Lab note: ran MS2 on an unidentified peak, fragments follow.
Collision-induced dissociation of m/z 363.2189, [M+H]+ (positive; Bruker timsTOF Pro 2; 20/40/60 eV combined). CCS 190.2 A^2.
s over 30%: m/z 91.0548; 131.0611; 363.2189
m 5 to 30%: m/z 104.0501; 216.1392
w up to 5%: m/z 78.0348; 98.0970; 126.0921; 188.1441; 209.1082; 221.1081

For [M+H]+ the neutral molecule weighs 363.2189 - 1.0073 = 362.2116.
The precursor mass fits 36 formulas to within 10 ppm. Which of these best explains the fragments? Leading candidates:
C19H27FN4O2 -0.5 ppm, 96%
C20H31N2O2P -1.9 ppm, 96%
C21H31ClN2O -2.4 ppm, 95%
C22H26N4O +2.7 ppm, 98%
C19H30N4OS -6.7 ppm, 95%
Formula C22H26N4O matches the most product ion signal (+2.7 ppm, 12 rings plus double bonds).
Fragment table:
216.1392 C14H18NO+, loss of C8H9N3
131.0611 C8H7N2+, loss of C14H20N2O
126.0921 C7H12NO+, loss of C15H15N3
104.0501 C7H6N+, loss of C15H21N3O
91.0548 C7H7+, loss of C15H20N4O; benzyl/tropylium
Substructure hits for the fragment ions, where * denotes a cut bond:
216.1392 *C(=O)C1(C)CCN(Cc2ccccc2)CC1
131.0611 *Cc1cnn2ccccc12
126.0921 *C(=O)C1(C)CCN(*)CC1
104.0501 *N(*)Cc1ccccc1
Structure: CC1(C(=O)NCc2cnn3ccccc23)CCN(Cc2ccccc2)CC1 (C22H26N4O).
